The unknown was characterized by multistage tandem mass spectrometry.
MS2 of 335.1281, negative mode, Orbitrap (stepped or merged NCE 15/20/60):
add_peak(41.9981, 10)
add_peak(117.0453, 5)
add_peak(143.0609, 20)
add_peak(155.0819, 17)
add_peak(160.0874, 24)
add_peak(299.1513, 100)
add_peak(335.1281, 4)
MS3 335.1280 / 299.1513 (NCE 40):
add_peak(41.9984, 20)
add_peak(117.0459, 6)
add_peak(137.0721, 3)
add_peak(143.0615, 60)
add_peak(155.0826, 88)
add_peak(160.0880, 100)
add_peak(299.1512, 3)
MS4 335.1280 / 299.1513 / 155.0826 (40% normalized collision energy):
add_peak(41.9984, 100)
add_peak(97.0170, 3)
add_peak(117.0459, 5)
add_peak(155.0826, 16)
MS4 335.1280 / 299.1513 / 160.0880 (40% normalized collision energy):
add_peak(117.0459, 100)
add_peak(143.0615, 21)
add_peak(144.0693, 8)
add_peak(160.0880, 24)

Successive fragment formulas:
C16H20ClN4O2-, minus ClH gives C16H19N4O2-, minus C9H8N2 gives C7H11N2O2-
C16H20ClN4O2-, minus ClH gives C16H19N4O2-, minus C7H9NO2 gives C9H10N3-
1. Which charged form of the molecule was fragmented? [M+Cl]-
2. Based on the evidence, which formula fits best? C16H20N4O2
3. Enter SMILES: CC(NC(=O)C1CCN(C)C(=O)C1)c1nc2ccccc2[nH]1
